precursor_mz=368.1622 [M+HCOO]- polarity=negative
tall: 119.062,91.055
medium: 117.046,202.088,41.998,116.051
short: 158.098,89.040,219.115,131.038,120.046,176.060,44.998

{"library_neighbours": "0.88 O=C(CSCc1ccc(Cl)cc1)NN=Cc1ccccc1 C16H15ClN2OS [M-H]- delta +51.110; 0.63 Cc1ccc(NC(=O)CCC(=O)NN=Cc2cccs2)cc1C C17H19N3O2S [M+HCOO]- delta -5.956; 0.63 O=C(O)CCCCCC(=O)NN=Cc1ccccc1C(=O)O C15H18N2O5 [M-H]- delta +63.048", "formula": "C19H21N3O2", "fragments": "202.088 C12H12NO2-, 158.098 C11H12N-, 119.062 C7H7N2-, 117.046 C7H5N2-, 116.051 C8H6N-, 41.998 CNO-", "smiles": "CC(C)C(NC(=O)c1ccccc1)C(=O)NN=Cc1ccccc1", "instrument": "Orbitrap ID-X", "collision_energy": "NCE 60"}
